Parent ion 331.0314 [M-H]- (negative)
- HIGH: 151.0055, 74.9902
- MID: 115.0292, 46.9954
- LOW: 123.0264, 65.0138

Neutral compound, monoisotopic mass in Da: 332.0386
Molecular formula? C16H13ClN2O2S
Assign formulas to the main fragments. 46.9954 CH3S-
Precursor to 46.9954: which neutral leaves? C15H9ClN2O2
Assigned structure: O=C(c1ccccc1)N1CC(O)N(c2ccc(Cl)cc2)C1=S
Which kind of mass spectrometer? Orbitrap ID-X
Which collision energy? NCE 60%
